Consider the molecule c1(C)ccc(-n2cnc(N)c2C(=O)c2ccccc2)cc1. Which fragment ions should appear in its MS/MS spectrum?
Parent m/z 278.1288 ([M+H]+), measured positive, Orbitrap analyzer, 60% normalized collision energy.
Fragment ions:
77.0382	25
91.0538	13
95.0487	27
105.0331	100
118.0647	58
145.0756	21
155.0599	16
261.1021	17
